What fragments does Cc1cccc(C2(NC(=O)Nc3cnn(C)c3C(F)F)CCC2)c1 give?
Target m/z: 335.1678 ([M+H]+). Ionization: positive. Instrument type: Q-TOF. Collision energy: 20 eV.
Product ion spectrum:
117.071 12
145.102 100
151.063 10
154.042 16
171.068 81
191.075 23
335.169 5
